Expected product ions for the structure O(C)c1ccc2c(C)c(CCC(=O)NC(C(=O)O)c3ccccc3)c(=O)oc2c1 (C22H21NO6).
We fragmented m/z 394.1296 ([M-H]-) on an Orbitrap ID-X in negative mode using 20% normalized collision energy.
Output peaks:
123.0444,0.14
200.0706,1.00 [C12H10NO2-]
217.0859,0.16 [C13H13O3-]
226.0863,0.24 [C14H12NO2-]
350.1386,0.25 [C21H20NO4-]
